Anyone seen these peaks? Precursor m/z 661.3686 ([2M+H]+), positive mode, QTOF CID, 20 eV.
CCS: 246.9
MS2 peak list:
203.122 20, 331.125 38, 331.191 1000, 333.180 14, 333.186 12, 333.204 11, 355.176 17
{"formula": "C16H22N6O2"}
